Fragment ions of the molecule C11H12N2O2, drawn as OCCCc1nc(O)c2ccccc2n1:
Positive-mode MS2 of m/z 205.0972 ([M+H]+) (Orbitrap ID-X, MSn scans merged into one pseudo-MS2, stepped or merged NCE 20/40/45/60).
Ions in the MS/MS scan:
Faint [≤ 5 %] at m/z 51.023 77.038 89.038 95.049 116.049 142.065 188.071.
Moderate [5–30 %] at m/z 65.038 68.049 90.034 92.049 115.054 120.044 144.081 146.023 146.060 169.076 170.060.
Intense [> 30 %] at m/z 187.087 205.097.
